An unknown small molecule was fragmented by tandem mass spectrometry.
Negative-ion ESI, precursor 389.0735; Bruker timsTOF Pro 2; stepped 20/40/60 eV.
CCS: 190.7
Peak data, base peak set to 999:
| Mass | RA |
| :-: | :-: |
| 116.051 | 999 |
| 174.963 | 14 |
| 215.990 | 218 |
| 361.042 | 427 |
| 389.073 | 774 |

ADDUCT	[M-H]-
FORMULA	C19H19ClN2O3S
SMILES	CC(NS(=O)(=O)c1ccc(Cl)cc1)C(=O)N1C2CCC1c1ccccc12
